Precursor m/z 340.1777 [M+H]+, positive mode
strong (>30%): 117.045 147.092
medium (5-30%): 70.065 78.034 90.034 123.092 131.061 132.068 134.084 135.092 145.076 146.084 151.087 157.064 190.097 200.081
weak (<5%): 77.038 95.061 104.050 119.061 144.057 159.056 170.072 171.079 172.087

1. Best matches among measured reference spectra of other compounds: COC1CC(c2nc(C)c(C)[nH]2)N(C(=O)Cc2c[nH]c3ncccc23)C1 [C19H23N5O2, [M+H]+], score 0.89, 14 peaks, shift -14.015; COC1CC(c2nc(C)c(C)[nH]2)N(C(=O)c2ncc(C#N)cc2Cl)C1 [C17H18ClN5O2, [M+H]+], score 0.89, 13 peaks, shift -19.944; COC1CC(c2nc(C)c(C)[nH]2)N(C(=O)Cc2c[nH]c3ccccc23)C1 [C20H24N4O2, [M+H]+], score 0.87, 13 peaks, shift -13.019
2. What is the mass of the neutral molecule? 339.1695
3. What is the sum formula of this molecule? C18H21N5O2
4. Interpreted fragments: 147.092 C9H11N2+, 146.084 C9H10N2+, 145.076 C9H9N2+, 132.068 C8H8N2+, 131.061 C8H7N2+, 123.092 C7H11N2+, 117.045 C7H5N2+, 90.034 C6H4N+
5. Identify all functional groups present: amide; methoxy; nitrile; pyridine; pyrrolidine; imidazole
6. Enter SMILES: C1C(OC)CC(c2nc(C)c(C)[nH]2)N1C(=O)c1cc(C)c(C#N)cn1
7. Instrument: Bruker timsTOF Pro 2
8. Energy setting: 60 eV
9. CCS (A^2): 189.3
